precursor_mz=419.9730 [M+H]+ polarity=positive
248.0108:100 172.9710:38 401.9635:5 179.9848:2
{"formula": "C17H11BrClN3O3", "precursor_ion": "C17H12BrClN3O3+", "fragments": "401.9635 C17H10BrClN3O2+; 248.0108 C12H7ClNO3+; 172.9710 C5H6BrN2+", "groups": "amide, benzene ring, pyridine, furan, aryl chloride, aryl bromide", "smiles": "O=C(Nc1ccc(Cl)cc1C(=O)Nc1ccc(Br)cn1)c1ccco1", "instrument": "Orbitrap ID-X", "collision_energy": "NCE 20%"}
